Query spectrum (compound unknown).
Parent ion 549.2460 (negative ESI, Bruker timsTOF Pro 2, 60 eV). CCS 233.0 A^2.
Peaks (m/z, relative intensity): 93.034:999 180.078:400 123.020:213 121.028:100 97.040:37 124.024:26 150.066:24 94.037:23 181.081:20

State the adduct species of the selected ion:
[2M-H]-
What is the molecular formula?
C14H17N3O3
What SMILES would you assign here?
Cc1n[nH]c(C(=O)NC(C)COc2ccccc2)c1O
